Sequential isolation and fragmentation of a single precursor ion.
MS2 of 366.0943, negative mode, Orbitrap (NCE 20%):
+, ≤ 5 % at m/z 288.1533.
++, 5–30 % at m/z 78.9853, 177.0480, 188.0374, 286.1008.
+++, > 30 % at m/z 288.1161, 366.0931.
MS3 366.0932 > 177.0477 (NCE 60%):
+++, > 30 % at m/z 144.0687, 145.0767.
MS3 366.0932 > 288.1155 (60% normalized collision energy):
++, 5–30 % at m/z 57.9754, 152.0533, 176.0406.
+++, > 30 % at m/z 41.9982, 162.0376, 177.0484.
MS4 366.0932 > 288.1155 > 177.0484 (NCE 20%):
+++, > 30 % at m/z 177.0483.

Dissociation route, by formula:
C16H20N3O3S2- -(C10H9N2S)-> C6H11NO3S-
C16H20N3O3S2- -(CH2O2S)-> C15H18N3OS- -(C6H9NO)-> C9H9N2S-
Question: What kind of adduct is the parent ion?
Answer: [M-H]-
Question: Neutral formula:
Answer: C16H21N3O3S2
Question: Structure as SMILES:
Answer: Cc1cc(C)c2sc(NC(=O)C3CCCCN3S(C)(=O)=O)nc2c1
